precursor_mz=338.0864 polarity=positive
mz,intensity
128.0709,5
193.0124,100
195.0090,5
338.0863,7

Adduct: [M+H]+
Candidate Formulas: C16H14ClF2N3O (-0.7 ppm), C9H13F6N5S (-1.4 ppm), C10H15F4NO7 (+2.0 ppm), C16H16FNO4S (+2.1 ppm); 83 CHNOPSFCl formulas within 10 ppm
Formula: C16H16FNO4S
Fragments: 193.0124 C10H6FOS+; 128.0709 C6H10NO2+
Smiles: Cc1c(C(=O)N2CCOC(CC(=O)O)C2)sc2ccc(F)cc12
Instrument: Bruker timsTOF Pro 2
Collision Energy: 20 eV
Ccs: 173.5
